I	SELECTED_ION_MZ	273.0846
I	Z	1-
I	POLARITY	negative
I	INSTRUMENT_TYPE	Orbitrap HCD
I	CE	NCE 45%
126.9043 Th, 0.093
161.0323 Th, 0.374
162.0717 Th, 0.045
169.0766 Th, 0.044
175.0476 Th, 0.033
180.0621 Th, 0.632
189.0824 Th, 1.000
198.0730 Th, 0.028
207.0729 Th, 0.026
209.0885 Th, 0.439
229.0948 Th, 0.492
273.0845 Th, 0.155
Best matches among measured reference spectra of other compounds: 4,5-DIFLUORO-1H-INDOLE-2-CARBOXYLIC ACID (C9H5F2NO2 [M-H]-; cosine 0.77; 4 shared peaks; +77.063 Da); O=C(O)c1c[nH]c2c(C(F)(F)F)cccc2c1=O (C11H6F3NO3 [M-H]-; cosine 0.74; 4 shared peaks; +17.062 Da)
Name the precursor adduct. [M-H]-
Top-ranked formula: C12H13F3N2O2
What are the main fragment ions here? 229.0948 C11H12F3N2-; 189.0824 C11H10FN2-; 180.0621 C10H8F2N-
Total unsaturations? 6
Inferred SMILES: O=C(O)C1CCN(c2ccc(C(F)(F)F)cn2)CC1
